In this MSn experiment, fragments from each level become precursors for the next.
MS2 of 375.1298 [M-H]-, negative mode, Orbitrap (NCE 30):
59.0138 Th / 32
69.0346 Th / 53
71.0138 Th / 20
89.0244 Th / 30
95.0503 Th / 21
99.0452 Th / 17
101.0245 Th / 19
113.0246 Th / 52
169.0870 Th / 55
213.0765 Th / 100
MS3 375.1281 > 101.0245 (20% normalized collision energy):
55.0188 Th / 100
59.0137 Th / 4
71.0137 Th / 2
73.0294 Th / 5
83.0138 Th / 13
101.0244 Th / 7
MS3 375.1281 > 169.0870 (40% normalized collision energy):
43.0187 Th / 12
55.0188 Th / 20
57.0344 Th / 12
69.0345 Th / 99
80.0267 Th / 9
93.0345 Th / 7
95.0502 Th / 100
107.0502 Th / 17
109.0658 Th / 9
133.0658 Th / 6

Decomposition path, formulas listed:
C16H23O10- -(C12H18O7)-> C4H5O3-
C16H23O10- -(C7H10O7)-> C9H13O3-
So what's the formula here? C16H24O10. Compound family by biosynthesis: Terpenoids / Monoterpenoids. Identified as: Loganic acid. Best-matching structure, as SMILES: CC1C(O)CC2C(C(=O)O)=COC(OC3OC(CO)C(O)C(O)C3O)C21. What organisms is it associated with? Strychnos lucida, Strychnos nux-vomica, Strychnos axillaris, Cistanche tubulosa, among others.
